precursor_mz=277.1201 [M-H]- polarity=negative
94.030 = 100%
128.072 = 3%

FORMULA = C14H18N2O4
PRECURSOR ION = C14H17N2O4-
FRAGMENTS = 94.030 C5H4NO-
SMILES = CC1(C(=O)O)CCN(C(=O)CCn2ccccc2=O)C1
INSTRUMENT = Bruker timsTOF Pro 2
COLLISION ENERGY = 60 eV
CCS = 237.4
